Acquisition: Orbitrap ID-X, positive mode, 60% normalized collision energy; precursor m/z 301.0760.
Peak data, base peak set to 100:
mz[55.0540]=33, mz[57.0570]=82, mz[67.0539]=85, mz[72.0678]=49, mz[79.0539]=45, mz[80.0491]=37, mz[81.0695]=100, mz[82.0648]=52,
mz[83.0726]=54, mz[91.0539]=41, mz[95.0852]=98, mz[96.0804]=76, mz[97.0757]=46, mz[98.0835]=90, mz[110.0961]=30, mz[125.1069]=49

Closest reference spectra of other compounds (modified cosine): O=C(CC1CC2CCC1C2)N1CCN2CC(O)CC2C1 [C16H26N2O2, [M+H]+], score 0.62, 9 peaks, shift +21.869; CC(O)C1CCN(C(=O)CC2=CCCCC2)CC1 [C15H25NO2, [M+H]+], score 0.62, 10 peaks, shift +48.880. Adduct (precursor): [M+H]+. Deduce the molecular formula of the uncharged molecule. C13H17ClN2O2S. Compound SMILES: O=S(=O)(NN=C1CCCCCC1)c1ccc(Cl)cc1.
